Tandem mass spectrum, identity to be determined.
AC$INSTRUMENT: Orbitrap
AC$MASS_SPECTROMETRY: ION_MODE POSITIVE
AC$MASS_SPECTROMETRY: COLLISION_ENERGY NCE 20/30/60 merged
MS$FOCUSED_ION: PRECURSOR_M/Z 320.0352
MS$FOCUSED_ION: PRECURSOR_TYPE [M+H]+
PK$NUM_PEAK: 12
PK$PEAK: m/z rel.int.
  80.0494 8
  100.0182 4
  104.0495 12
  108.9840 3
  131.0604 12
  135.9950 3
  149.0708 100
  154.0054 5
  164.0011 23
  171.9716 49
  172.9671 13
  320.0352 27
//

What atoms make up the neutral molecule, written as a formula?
C15H11Cl2N3O
Any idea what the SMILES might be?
Cc1cc(C)n(N=Cc2c(Cl)cccc2Cl)c(=O)c1C#N
